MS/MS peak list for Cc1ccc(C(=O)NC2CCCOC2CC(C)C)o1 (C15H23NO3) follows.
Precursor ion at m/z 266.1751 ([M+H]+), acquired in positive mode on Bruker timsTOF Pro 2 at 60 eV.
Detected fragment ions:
**big peaks, 30-100%** 109.0286 [C6H5O2+]
**mid-size peaks, 5-30%** 77.0384 [C6H5+]	79.0541 [C6H7+]	81.0697 [C6H9+]
**small peaks, 0-5%** 65.0384 [C5H5+]	67.0540 [C5H7+]	83.0490 [C5H7O+]	93.0696 [C7H9+]
